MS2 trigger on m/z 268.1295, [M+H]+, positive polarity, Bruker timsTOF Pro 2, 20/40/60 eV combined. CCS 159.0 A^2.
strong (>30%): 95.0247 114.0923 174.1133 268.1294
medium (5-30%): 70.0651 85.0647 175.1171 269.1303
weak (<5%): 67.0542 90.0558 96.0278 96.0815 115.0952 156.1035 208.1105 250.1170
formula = C12H17N3O4
smiles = O1CCCC1CN(CCC(=O)O)C(=O)c1cn[nH]c1
